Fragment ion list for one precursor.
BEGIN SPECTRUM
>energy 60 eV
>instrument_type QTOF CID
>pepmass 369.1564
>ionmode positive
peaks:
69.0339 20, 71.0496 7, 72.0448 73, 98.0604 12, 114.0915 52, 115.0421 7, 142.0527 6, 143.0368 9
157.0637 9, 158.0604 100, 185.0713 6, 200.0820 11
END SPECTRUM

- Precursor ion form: [M+H]+
- Give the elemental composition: C19H20N4O4
- Identify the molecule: rac-(2R,5S)-5-[3-(6-methoxyquinolin-2-yl)-1,2,4-oxadiazol-5-yl]-N,N-dimethyloxolane-2-carboxamide
- Suggested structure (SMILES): COc1ccc2nc(-c3noc(C4CCC(C(=O)N(C)C)O4)n3)ccc2c1
